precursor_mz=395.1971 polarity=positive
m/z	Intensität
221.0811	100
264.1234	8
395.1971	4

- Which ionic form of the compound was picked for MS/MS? [M+H]+
- Neutral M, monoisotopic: 394.1893
- Which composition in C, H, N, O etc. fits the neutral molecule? C23H26N2O4
- Structure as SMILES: COc1cc(C=CC(=O)NCCn2c(C)cc3ccccc32)cc(OC)c1OC
- Identify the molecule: TG4-155
- Instrument: Orbitrap ID-X
- Collision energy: NCE 15
